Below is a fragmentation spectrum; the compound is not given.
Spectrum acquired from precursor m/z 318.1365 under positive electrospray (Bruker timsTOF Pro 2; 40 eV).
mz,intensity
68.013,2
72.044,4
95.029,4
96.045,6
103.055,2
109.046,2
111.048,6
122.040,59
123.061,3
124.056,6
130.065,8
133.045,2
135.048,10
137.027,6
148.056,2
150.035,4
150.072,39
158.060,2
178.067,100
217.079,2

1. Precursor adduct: [M+H]+
2. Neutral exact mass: 317.1288
3. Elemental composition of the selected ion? C15H17FN5O2+
4. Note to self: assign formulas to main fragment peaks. 178.067 C10H9FNO+; 150.072 C9H9FN+; 135.048 C8H6FN+; 130.065 C9H8N+; 124.056 C7H7FN+; 122.040 C7H5FN+; 111.048 C6H6FN+; 95.029 C6H4F+
5. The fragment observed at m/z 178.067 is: C10H9FNO+
6. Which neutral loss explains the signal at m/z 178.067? C5H8N4O
7. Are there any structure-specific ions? 109.046 = fluorobenzyl
8. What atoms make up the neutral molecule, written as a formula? C15H16FN5O2
9. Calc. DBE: 10
10. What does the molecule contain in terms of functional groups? amide; lactam; benzene ring; aryl fluoride
11. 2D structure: CN(C)C(=O)c1cn(C2CCN(c3ccccc3F)C2=O)nn1
